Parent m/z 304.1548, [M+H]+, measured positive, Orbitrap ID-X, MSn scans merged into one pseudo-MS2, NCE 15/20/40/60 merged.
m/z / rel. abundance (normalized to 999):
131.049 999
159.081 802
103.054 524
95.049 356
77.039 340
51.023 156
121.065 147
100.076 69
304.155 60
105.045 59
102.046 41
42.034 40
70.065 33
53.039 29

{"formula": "C17H21NO4", "smiles": "O=C(NC1(C(=O)O)CCOCC1)c1ccc(C2CCC2)cc1"}
